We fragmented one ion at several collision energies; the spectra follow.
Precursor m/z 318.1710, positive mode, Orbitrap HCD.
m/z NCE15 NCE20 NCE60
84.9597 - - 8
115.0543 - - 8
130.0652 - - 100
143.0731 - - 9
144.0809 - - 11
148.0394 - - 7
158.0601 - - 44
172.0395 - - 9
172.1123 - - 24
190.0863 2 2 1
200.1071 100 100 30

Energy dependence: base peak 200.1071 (C13H14NO+) at low CE -> 130.0652 (C9H8N+) at high CE.
Name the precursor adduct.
[M+H]+
Assign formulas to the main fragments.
200.1071 C13H14NO+; 172.1123 C12H14N+; 158.0601 C10H8NO+; 144.0809 C10H10N+; 130.0652 C9H8N+
What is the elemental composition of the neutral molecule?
C18H23NO4
Record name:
3-(6,6-dimethyl-4-oxotetrahydro-2H-pyran-3-yl)-3-hydroxy-1-propyl-1,3-dihydro-2H-indol-2-one
Candidate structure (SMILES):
CCCN1C(=O)C(O)(C2COC(C)(C)CC2=O)c2ccccc21
